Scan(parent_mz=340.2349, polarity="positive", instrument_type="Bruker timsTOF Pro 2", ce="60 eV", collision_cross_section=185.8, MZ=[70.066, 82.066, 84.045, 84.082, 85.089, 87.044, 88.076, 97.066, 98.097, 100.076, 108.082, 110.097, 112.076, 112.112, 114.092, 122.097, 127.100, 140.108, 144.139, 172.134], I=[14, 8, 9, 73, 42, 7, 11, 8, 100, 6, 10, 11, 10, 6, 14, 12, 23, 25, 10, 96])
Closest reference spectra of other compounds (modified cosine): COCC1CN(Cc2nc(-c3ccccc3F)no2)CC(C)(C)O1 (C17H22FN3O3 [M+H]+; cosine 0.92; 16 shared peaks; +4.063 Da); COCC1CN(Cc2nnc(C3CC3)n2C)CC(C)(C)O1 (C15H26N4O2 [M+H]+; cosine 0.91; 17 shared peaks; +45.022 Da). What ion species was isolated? [M+H]+. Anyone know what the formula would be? C16H29N5O3. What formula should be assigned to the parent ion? C16H30N5O3+. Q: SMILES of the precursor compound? COCC1CN(Cc2nnnn2CC2CCOCC2)CC(C)(C)O1. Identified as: 6-(methoxymethyl)-2,2-dimethyl-4-({1-[(oxan-4-yl)methyl]-1H-1,2,3,4-tetrazol-5-yl}methyl)morpholine.
